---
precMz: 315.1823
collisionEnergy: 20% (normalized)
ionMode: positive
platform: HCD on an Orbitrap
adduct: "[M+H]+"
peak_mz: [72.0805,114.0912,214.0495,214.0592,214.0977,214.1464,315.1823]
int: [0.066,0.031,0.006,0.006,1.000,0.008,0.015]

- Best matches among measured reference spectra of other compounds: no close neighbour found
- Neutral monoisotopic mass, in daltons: 314.1743
- Candidate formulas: C10H22N10S (+0.2 ppm), C17H22N4O2 (+2.4 ppm), C15H27N2O3P (-2.9 ppm), C14H26ClF3N2 (+4.3 ppm), C11H24F2N4O4 (-4.9 ppm); 14 CHNOPSFCl formulas within 5 ppm
- Deduce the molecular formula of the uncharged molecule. C17H22N4O2
- What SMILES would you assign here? COc1ccnc(Nc2ccc(CN(C(C)=O)C(C)C)cc2)n1
- What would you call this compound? N-({4-[(4-methoxypyrimidin-2-yl)amino]phenyl}methyl)-N-(propan-2-yl)acetamide
